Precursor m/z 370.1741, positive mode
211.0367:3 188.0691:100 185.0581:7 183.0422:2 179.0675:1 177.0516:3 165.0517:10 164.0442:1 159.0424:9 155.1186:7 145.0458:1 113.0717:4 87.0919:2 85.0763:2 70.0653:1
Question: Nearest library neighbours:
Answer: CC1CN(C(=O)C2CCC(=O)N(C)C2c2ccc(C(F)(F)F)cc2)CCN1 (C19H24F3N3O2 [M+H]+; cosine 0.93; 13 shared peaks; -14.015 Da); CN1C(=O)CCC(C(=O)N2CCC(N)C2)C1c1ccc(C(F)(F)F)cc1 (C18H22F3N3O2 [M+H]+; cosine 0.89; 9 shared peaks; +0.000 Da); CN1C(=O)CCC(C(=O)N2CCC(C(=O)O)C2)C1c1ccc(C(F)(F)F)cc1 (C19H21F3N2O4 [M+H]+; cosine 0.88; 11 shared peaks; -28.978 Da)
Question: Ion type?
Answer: [M+H]+
Question: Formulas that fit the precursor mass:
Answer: C18H22F3N3O2 (+1.1 ppm), C14H32N3O2PS2 (-1.4 ppm), C13H23ClF3N7 (+3.4 ppm), C13H20F5N7 (-8.7 ppm), C14H27NO10 (+9.0 ppm); 66 CHNOPSFCl formulas within 10 ppm
Question: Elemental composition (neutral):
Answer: C18H22F3N3O2
Question: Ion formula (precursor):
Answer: C18H23F3N3O2+
Question: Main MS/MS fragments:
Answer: 188.0691 C9H9F3N+; 185.0581 C10H8F3+; 177.0516 C11H7F2+; 159.0424 C8H6F3+; 155.1186 C8H15N2O+; 113.0717 C5H9N2O+
Question: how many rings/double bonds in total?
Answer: 8
Question: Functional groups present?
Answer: amide; lactam; secondary amine; benzene ring; piperazine; trifluoromethyl
Question: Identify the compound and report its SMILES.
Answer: C1CC(=O)N(C)C(c2ccc(C(F)(F)F)cc2)C1C(=O)N1CCNCC1
Question: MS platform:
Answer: Bruker timsTOF Pro 2
Question: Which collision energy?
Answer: 60 eV
Question: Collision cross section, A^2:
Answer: 188.8
